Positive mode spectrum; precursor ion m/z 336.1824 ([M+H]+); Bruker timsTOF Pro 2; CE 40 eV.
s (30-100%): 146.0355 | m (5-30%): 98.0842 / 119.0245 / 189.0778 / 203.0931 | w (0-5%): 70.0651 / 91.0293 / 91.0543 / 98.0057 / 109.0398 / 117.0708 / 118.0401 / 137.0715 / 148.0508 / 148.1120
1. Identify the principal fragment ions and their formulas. 203.0931 C10H11N4O+; 189.0778 C9H9N4O+; 146.0355 C7H4N3O+; 117.0708 C9H9+; 98.0842 C5H10N2+
2. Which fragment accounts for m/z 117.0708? C9H9+
3. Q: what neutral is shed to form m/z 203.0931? C9H11N
4. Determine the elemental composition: C19H21N5O
5. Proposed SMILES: CN1CCN(C(=O)c2ccc3nncn3c2)C(Cc2ccccc2)C1
